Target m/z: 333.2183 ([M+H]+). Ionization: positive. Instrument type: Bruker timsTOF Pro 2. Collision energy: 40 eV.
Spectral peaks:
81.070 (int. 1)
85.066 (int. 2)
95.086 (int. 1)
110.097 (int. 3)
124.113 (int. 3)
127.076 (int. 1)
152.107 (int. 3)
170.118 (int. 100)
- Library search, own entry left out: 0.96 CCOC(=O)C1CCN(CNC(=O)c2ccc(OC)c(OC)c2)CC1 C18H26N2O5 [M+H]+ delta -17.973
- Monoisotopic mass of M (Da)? 332.2100
- What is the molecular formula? C19H28N2O3
- Fragment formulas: 170.118 C9H16NO2+, 152.107 C9H14NO+, 124.113 C8H14N+
- SMILES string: Cc1ccccc1CCNC(=O)CN1CCCC(CC(=O)O)CC1
- Compound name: 2-[1-({[2-(2-methylphenyl)ethyl]carbamoyl}methyl)azepan-4-yl]acetic acid
